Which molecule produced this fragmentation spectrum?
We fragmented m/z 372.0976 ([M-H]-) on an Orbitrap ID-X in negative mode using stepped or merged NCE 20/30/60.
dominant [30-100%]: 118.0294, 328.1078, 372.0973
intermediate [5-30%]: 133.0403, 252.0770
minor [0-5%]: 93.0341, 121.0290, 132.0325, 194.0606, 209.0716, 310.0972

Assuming [M-H]-, what neutral mass results? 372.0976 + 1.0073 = 373.1049 Da.
Tolerance 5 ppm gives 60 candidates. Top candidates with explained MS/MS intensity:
C15H16N7O3P -0.9 ppm, 100%
C11H13F2N9O4 -2.6 ppm, 100%
C21H15N3O4 -3.7 ppm, 100%
Equal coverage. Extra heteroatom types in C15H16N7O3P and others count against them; C21H15N3O4 stands (-3.7 ppm, RDBE 16).
Which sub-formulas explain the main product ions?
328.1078 C20H14N3O2-, loss of carbon dioxide (CO2)
252.0770 C14H10N3O2-, loss of C7H4O2
Fragment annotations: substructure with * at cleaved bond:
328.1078 *c1ccc(-n2nc(-c3ccccc3O)nc2-c2ccccc2O)cc1
252.0770 *n1nc(-c2ccccc2O)nc1-c1ccccc1O
The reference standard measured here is Deferasirox, C21H15N3O4, O=C(O)c1ccc(-n2nc(-c3ccccc3O)nc2-c2ccccc2O)cc1.
Assign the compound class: Azoles / Triazoles
